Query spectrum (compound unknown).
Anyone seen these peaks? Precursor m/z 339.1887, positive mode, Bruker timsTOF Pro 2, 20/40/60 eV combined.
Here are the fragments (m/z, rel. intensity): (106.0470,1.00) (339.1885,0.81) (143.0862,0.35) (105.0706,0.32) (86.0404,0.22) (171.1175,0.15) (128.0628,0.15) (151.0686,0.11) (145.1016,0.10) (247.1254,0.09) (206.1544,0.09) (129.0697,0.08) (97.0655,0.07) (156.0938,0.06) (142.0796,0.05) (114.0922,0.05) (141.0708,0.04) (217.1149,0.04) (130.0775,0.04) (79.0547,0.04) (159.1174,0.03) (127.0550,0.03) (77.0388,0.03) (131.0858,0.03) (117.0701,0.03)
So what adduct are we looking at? [M+H]+
Exercise: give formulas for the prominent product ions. 247.1254 C11H17F2N2O2+, 151.0686 C5H9F2N2O+, 145.1016 C11H13+, 106.0470 C4H6F2N+, 86.0404 C4H5FN+
Name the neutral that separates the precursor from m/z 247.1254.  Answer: C7H8
Molecular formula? C18H24F2N2O2
Functional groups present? amide; secondary amine; benzene ring; pyrrolidine
Output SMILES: Cc1ccccc1C1(CNC(=O)C2CC(F)(F)CN2)CCOCC1
Which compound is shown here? 4,4-difluoro-N-{[4-(2-methylphenyl)oxan-4-yl]methyl}pyrrolidine-2-carboxamide
